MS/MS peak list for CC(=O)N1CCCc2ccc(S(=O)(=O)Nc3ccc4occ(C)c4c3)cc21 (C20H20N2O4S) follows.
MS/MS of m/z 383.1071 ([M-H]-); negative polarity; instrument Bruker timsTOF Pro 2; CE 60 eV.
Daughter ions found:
146.061 (100), 131.074 (68), 339.082 (14), 273.104 (8), 145.053 (7), 195.036 (6), 144.045 (5), 194.028 (5), 275.119 (5), 249.102 (4), 130.066 (3), 148.077 (3)
